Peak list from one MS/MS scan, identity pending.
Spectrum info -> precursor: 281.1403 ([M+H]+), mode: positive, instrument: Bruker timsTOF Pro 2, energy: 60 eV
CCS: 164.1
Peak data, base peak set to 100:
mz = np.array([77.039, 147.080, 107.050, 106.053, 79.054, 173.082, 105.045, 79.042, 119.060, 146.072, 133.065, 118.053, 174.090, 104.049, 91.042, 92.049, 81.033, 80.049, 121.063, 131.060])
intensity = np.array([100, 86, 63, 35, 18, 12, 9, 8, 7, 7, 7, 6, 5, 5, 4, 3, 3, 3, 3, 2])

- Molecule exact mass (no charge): 280.1324
- What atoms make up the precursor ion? C16H17N4O+
- Label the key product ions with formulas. 173.082 C9H9N4+; 146.072 C8H8N3+; 107.050 C7H7O+; 104.049 C7H6N+; 92.049 C6H6N+; 91.042 C6H5N+; 79.054 C6H7+; 77.039 C6H5+
- Calculated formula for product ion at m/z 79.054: C6H7+
- Which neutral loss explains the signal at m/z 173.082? C7H8O
- Fingerprint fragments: 77.039 = phenyl
- So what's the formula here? C16H16N4O
- What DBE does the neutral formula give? 11
- Functional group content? phenol; aniline nitrogen; benzene ring
- What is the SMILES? Cc1nc(-c2cccc(NCc3cccc(O)c3)c2)n[nH]1
- What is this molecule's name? 3-({[3-(5-methyl-1H-1,2,4-triazol-3-yl)phenyl]amino}methyl)phenol
